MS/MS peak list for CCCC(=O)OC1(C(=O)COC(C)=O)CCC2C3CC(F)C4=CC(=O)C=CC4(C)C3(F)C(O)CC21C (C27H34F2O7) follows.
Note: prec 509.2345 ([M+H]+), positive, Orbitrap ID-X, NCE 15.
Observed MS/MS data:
101.0229/0.61
259.1109/0.22
261.1267/0.52
275.1423/0.31
279.1375/1.00
303.1383/0.94
321.1492/0.49
323.1441/0.31
